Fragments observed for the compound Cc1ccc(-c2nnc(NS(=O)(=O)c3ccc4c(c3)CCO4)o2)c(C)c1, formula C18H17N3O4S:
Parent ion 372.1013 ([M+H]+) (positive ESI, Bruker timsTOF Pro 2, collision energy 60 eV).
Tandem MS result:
mz,intensity,formula
77.0390,4,C6H5+
91.0550,88,C7H7+
107.0500,8,C7H7O+
119.0497,100,C8H7O+
135.0451,32,
147.0569,5,
